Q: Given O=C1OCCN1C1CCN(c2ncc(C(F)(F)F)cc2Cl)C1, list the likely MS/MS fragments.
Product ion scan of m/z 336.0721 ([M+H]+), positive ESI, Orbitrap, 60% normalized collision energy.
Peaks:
42.034[0.05] <C2H4N+>
55.054[0.07] <C4H7+>
68.049[0.18] <C4H6N+>
84.080[0.06] <C5H10N+>
178.005[0.06]
197.993[0.24]
206.993[0.06] <C7H3ClF3N2+>
209.009[1.00] <C7H5ClF3N2+>
213.063[0.08] <C10H8F3N2+>
221.009[0.16] <C8H5ClF3N2+>
225.004[0.05]
232.013[0.07] <C10H6ClF3N+>
234.017[0.14]
247.024[0.07] <C10H7ClF3N2+>
249.040[0.42] <C10H9ClF3N2+>
290.030[0.05] <C11H8ClF3N3O+>
